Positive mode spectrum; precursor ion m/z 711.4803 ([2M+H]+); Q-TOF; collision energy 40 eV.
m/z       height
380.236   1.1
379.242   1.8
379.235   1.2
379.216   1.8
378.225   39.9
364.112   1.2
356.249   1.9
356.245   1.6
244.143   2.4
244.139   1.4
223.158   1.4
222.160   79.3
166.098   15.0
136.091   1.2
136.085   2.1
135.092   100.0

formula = C20H29N5O
fragments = 222.160 C12H20N3O+, 166.098 C8H12N3O+, 135.092 C8H11N2+
groups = amide, pyrazole
smiles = CN(C(=O)c1cc(C2CC2)n(C(C)(C)C)n1)C1CCCc2c1cnn2C
